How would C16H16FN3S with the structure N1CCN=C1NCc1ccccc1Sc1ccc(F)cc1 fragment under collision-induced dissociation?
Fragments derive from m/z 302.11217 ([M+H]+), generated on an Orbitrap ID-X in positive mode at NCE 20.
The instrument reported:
Major (> 30 %)	302.11256 [C16H17FN3S+]
Moderate (5–30 %)	215.03294 [C13H8FS+]; 217.04850 [C13H10FS+]
Minor (≤ 5 %)	62.01841
